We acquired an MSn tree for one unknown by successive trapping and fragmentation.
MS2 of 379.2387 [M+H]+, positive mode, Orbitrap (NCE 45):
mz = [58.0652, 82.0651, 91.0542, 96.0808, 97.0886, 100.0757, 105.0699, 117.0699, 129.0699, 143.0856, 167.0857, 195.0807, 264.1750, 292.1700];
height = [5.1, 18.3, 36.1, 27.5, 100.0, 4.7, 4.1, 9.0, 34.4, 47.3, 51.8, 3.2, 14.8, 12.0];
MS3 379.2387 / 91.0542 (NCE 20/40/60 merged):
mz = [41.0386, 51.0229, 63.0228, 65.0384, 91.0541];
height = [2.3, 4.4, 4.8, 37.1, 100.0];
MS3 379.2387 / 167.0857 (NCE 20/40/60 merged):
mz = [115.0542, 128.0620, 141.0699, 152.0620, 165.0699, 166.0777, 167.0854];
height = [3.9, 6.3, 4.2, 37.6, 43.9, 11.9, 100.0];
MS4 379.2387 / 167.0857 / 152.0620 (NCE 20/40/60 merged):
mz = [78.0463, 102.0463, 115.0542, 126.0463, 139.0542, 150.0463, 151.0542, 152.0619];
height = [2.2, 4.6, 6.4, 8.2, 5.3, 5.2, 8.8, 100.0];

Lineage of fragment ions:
C24H31N2O2+, minus C17H24N2O2 gives C7H7+
C24H31N2O2+, minus C11H20N2O2 gives C13H11+, minus CH3 gives C12H8+
{"formula": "C24H30N2O2", "class": "Diphenylmethanes", "name": "doxapram", "smiles": "CCN1CC(CCN2CCOCC2)C(c2ccccc2)(c2ccccc2)C1=O"}
